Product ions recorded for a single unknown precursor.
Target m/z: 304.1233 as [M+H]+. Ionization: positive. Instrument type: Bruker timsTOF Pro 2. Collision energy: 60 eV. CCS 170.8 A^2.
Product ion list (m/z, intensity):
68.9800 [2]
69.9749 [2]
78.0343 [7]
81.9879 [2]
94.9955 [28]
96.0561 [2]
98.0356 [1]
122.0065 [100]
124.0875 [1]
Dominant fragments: 122.0065 C6H4NS+, 94.9955 C5H3S+, 78.0343 C5H4N+. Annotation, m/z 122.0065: C6H4NS+. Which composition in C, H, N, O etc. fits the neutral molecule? C14H17N5OS. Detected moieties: tertiary amine, nitrile, morpholine, thiophene. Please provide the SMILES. CCn1cnnc1C1CN(Cc2ccc(C#N)s2)CCO1. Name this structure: 5-{[2-(4-ethyl-4H-1,2,4-triazol-3-yl)morpholin-4-yl]methyl}thiophene-2-carbonitrile.
